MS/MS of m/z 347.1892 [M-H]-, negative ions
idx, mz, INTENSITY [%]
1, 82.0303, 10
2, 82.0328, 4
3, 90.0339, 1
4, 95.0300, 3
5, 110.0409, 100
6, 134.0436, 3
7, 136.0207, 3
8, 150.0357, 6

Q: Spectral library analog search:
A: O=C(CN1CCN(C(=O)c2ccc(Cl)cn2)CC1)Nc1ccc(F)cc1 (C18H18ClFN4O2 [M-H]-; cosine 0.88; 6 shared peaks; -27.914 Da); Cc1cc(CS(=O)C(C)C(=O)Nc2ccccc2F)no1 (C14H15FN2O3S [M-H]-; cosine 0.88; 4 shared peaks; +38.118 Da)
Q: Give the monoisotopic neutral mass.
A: 348.1962
Q: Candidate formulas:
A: C9H27F2N8O2P (+0.6 ppm), C18H25FN4O2 (+0.9 ppm), C15H29ClF4N2 (+2.7 ppm); 32 CHNOPSFCl formulas within 10 ppm
Q: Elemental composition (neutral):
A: C18H25FN4O2
Q: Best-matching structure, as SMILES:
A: O=C(CN1CCN(C(=O)N2CCCCC2)CC1)Nc1ccc(F)cc1
Q: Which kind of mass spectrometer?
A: Bruker timsTOF Pro 2
Q: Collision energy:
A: 60 eV
Q: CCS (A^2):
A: 192.5
